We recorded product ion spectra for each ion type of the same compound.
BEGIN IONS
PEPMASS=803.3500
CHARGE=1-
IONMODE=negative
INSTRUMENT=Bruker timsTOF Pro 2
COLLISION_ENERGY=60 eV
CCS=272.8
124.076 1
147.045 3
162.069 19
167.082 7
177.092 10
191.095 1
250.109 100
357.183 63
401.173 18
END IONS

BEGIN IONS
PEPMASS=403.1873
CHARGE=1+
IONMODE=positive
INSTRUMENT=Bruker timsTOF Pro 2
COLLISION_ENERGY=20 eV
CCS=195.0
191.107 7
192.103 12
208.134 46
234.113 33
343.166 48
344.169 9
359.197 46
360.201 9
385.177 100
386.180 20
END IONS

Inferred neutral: 402.1786 from 803.3500 as [2M-H]-; 402.1800 from 403.1873 as [M+H]+
- Assigned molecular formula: C21H26N2O6
- Top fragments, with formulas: from the [M+H]+ precursor, 385.177 C21H25N2O5+, 359.197 C20H27N2O4+, 343.166 C19H23N2O4+, 234.113 C13H16NO3+, 208.134 C12H18NO2+
- Report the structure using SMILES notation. COc1cc2c(cc1OC)C(CC(=O)O)N(C(=O)CCc1c(C)noc1C)CC2
